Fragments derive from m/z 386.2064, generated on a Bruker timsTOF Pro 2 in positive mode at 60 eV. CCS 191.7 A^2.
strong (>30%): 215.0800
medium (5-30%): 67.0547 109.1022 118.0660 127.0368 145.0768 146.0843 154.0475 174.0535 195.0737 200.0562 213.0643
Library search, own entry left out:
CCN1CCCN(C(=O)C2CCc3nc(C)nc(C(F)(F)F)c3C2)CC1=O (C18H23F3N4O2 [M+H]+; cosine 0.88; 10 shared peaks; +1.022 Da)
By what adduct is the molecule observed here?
[M+H]+
Based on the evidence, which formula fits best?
C19H26F3N3O2
Assigned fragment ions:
215.0800 C10H10F3N2+, 213.0643 C10H8F3N2+, 200.0562 C9H7F3N2+, 174.0535 C8H7F3N+, 109.1022 C8H13+
What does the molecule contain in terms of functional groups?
amide, alcohol, pyrimidine, trifluoromethyl
Candidate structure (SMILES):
c12c(nc(C)nc1C(F)(F)F)CCC(C(=O)NCC1(CO)CCCCC1)C2
